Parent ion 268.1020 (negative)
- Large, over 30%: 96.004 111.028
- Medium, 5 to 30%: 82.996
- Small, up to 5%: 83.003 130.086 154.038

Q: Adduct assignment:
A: [M-H]-
Q: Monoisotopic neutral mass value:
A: 269.1086
Q: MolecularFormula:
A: C13H19NO3S
Q: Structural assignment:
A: O=C(O)CC(C)(CC)NC(=O)CCc1ccsc1
Q: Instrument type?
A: Bruker timsTOF Pro 2
Q: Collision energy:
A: 60 eV
Q: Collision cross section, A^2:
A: 165.2
